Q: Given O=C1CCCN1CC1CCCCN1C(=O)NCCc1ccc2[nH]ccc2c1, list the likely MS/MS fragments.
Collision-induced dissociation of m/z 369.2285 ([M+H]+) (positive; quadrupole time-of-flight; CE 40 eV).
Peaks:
No.	mass/charge	abundance
1	183.150	1.00
2	98.097	0.16
3	98.060	0.15
4	81.070	0.08
5	154.123	0.05
6	166.123	0.04
7	165.139	0.03
